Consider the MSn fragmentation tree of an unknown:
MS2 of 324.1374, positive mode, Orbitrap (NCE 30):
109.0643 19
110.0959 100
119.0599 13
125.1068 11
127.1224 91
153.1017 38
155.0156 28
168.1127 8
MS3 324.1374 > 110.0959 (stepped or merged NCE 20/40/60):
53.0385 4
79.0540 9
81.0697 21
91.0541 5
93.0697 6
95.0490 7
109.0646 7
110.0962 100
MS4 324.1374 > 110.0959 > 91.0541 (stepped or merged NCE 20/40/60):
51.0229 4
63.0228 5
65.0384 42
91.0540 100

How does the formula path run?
C15H22N3O3S+ -(C8H10N2O3S)-> C7H12N+ -(H5N)-> C7H7+
{"adduct": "[M+H]+", "formula": "C15H21N3O3S", "name": "gliclazide", "smiles": "Cc1ccc(S(=O)(=O)NC(=O)NN2CC3CCCC3C2)cc1"}
